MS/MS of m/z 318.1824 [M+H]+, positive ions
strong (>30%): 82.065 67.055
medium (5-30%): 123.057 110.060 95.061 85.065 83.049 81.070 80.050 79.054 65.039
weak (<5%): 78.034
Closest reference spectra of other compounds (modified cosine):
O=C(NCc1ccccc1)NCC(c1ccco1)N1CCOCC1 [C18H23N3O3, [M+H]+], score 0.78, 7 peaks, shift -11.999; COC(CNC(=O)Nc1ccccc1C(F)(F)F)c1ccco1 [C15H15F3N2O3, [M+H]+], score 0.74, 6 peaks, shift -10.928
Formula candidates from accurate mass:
C15H28NO4P (-1.5 ppm), C17H23N3O3 (+3.7 ppm), C17H23F4N (-4.9 ppm), C12H23F4N3O2 (+7.8 ppm); 24 CHNOPSFCl formulas within 10 ppm
Molecular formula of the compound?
C17H23N3O3
State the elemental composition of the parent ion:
C17H24N3O3+
How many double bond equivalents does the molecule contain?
8
Annotated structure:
COC1(c2nc(C3CC3)no2)CCN(C(=O)C2CC=CC2)CC1
Which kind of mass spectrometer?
Bruker timsTOF Pro 2
Which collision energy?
60 eV
Collision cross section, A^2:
180.3
